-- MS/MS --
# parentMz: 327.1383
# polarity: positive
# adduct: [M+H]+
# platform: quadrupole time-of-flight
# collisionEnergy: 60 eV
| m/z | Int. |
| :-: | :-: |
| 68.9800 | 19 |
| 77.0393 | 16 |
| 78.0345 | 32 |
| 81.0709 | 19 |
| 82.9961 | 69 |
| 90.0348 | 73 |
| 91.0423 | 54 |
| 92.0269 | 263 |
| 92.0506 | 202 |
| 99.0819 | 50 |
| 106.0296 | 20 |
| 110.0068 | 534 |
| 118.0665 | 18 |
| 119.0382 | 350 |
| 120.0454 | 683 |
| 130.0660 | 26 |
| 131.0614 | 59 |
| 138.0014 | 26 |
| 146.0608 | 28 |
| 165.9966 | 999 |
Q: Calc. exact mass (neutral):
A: 326.1300
Q: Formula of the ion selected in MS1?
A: C15H23N2O4S+
Q: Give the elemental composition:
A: C15H22N2O4S
Q: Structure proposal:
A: CCS(=O)(=O)Nc1ccccc1C(=O)NC(C)C1CCCO1
